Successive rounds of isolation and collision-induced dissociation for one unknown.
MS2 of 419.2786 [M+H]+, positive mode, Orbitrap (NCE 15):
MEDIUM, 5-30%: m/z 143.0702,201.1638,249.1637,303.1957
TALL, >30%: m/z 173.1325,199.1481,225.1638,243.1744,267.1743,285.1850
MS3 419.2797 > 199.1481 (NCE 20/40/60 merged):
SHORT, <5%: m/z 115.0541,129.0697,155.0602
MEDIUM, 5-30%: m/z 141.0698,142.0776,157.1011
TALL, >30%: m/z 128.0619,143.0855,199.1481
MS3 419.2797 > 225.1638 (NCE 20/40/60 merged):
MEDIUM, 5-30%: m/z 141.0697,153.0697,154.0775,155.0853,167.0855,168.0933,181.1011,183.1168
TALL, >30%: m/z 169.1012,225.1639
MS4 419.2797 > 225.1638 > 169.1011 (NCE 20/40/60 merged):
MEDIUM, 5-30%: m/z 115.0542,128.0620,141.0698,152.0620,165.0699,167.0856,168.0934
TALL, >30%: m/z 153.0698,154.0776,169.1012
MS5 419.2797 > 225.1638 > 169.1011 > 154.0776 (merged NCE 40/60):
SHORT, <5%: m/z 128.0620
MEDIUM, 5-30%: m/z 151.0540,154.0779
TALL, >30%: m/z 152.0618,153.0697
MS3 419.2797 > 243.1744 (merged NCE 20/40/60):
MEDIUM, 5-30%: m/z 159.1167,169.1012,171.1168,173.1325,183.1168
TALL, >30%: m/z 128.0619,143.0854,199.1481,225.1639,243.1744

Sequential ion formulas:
C25H39O5+ -(C10H20O5)-> C15H19+
C25H39O5+ -(C8H18O5)-> C17H21+ -(C4H8)-> C13H13+ -(CH3)-> C12H10+
C25H39O5+ -(C8H16O4)-> C17H23O+
Question: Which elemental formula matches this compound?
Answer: C25H38O5
Question: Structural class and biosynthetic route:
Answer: Polyketides; Cyclic polyketides; Monacolins and Monacolin derivatives
Question: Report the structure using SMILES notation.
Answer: CCC(C)(C)C(=O)OC1CC(C)C=C2C=CC(C)C(CCC3CC(O)CC(=O)O3)C21
Question: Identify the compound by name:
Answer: simvastatin
